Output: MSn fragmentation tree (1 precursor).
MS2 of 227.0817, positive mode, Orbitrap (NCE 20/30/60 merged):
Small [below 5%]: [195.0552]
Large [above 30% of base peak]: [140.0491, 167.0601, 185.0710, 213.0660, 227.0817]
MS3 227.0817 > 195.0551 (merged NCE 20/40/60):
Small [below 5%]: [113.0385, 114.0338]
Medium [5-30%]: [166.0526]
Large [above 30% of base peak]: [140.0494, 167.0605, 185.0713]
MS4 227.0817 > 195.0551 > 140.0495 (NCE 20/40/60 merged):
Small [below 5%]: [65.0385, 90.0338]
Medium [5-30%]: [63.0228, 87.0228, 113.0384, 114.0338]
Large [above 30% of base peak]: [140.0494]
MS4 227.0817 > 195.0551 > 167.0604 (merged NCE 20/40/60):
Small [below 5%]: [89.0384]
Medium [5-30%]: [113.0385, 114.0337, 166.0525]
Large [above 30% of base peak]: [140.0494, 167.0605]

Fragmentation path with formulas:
C13H11N2O2+ -(CH4O)-> C12H7N2O+ -(C2HNO)-> C10H6N+
C13H11N2O2+ -(CH4O)-> C12H7N2O+ -(CO)-> C11H7N2+
Q: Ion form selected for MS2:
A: [M+H]+
Q: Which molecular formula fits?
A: C13H10N2O2
Q: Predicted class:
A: Alkaloids and derivatives > Harmala alkaloids
Q: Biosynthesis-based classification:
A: Alkaloids > Tryptophan alkaloids > Carboline alkaloids
Q: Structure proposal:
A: COC(=O)c1nccc2c1[nH]c1ccccc12
Q: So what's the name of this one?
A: Methyl 9H-pyrido(3,4-b)indole-1-carboxylate
Q: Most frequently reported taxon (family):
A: Simaroubaceae
